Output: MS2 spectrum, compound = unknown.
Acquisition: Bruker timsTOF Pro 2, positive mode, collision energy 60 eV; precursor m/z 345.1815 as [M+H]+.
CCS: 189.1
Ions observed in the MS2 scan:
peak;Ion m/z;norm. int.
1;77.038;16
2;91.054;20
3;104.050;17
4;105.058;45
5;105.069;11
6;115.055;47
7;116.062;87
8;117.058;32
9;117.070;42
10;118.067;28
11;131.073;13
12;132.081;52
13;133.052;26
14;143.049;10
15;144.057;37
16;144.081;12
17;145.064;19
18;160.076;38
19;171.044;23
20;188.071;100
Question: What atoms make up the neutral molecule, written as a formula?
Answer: C19H24N2O4
Question: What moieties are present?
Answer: amide, lactam, benzene ring
Question: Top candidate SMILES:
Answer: O=C1CCCc2cc(C(=O)NC3CCOC34CCOCC4)ccc2N1
